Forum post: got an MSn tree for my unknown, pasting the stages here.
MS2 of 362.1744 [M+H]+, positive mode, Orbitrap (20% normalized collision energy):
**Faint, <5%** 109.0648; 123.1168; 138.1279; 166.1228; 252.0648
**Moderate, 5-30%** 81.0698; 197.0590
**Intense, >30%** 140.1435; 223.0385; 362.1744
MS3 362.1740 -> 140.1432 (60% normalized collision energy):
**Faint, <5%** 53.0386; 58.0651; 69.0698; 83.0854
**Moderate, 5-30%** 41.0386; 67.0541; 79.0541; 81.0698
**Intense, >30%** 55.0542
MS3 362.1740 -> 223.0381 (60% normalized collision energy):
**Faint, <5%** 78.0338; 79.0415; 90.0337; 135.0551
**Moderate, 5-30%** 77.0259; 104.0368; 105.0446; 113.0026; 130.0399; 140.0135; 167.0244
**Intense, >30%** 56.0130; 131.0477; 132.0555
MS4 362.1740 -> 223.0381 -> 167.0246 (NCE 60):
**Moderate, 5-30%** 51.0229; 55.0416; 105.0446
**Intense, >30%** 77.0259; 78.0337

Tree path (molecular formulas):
C18H25ClN5O+ -(C9H7ClN4O)-> C9H18N+
C18H25ClN5O+ -(C9H17N)-> C9H8ClN4O+ -(C2H2NO)-> C7H6ClN3+
Which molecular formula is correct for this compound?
C18H24ClN5O
Candidate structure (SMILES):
N(CCc1cnc2c(Cl)cnn2c1)C(=O)N1CC(C2CCCCC2)C1
